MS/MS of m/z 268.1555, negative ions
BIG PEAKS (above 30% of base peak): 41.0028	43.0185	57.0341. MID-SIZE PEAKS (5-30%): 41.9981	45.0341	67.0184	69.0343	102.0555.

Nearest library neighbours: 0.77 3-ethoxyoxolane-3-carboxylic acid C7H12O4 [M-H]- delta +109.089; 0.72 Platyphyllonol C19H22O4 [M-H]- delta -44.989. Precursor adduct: [M-H]-. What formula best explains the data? C14H23NO4. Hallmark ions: 41.9981 = cyanate. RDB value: 4. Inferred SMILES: CCOC(CC)C(=O)N1CCC2(CC1)CC2C(=O)O. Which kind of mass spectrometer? Orbitrap ID-X. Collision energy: 60% (normalized).
